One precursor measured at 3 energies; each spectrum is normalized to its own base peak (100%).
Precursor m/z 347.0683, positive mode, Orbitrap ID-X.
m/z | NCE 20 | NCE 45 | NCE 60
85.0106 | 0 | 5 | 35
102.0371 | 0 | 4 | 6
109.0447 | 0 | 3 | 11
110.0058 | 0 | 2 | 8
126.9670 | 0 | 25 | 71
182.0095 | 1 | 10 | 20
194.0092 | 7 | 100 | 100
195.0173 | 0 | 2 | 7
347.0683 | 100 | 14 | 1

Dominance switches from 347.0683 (C17H16FN2OS2+) to 194.0092 (C9H8NS2+) across the collision energy range.
Question: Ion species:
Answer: [M+H]+
Question: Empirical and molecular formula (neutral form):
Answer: C17H15FN2OS2
Question: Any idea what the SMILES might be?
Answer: c1cccc(F)c1CC(=O)NCc1sc(-c2cccs2)nc1C
